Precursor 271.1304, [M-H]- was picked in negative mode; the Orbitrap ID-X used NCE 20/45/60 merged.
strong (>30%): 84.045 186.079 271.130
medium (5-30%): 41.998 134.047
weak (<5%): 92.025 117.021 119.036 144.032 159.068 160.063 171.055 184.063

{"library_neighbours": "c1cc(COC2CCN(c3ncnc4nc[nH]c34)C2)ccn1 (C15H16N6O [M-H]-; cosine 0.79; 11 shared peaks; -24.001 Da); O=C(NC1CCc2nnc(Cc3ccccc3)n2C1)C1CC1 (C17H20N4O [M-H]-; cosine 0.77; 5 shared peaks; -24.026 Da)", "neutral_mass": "272.1386", "candidate_formulas": "C13H24N2S2 (-1.5 ppm), C10H22F2N2O2S (+2.5 ppm), C13H16N6O (-3.2 ppm), C15H19F3O (-4.1 ppm), C7H21ClN6O3 (+4.8 ppm); 10 CHNOPSFCl formulas within 5 ppm", "formula": "C13H16N6O", "groups": "lactam; pyrrolidine; imidazole; pyrimidine", "smiles": "[nH]1cnc2ncnc(N3CCC(N4CCCC4=O)C3)c12"}
